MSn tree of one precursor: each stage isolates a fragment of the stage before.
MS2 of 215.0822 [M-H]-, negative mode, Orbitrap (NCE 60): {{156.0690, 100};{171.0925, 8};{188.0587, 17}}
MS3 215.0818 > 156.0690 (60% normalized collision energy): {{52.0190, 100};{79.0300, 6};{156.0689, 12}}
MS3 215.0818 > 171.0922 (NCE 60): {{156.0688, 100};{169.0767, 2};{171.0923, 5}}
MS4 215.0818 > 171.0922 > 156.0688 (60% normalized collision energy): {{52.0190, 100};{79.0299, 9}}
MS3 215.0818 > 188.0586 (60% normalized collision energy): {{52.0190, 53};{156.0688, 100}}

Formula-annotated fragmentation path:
C12H11N2O2- -(C2H3O2)-> C10H8N2-
C12H11N2O2- -(CO2)-> C11H11N2- -(CH3)-> C10H8N2-
C12H11N2O2- -(C2H3)-> C10H8N2O2-
1. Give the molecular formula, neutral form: C12H12N2O2
2. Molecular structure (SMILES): CCc1[nH]c(-c2ccccc2)nc1C(=O)O
